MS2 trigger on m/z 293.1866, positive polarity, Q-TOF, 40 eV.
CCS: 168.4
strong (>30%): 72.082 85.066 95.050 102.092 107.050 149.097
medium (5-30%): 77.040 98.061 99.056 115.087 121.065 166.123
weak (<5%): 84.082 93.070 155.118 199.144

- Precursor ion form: [M+H]+
- Give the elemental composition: C16H24N2O3
- What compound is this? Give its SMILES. C(C)(Oc1ccccc1)C(C)NC(=O)NC1(C)CCOC1
